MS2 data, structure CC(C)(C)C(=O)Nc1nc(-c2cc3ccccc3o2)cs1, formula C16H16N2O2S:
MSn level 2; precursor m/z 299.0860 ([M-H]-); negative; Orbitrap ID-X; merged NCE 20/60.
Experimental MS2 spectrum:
70.983[3%],
125.072[34%],
173.006[4%],
214.020[42%],
299.086[100%]
